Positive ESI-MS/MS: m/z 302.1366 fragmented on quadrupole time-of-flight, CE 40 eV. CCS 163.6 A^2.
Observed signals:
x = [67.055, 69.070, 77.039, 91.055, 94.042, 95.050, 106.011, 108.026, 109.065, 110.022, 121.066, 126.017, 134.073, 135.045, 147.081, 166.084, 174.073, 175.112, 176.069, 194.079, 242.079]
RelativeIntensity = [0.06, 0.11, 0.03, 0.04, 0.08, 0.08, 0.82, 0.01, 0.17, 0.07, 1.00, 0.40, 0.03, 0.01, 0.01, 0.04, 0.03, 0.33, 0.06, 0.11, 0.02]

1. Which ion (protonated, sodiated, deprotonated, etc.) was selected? [M+H]+
2. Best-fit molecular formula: C15H18F3NO2
3. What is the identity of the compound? 1-(4-methoxyphenyl)-N-(2,2,2-trifluoroethyl)cyclopentane-1-carboxamide
4. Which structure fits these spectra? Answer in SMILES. COc1ccc(C2(C(=O)NCC(F)(F)F)CCCC2)cc1
